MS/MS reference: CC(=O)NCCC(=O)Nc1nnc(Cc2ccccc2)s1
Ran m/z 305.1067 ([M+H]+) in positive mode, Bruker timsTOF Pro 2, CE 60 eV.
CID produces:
91.0542|100% = C7H7+
75.0010|37%
114.0114|22% = C3H4N3S+
72.0452|18% = C3H6NO+
192.0568|14%
114.0152|6%
116.0502|4%
148.0239|3%
117.0548|3%
193.0661|3%
136.0177|2%
103.0562|2%
152.0468|2%
CCS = 171.1
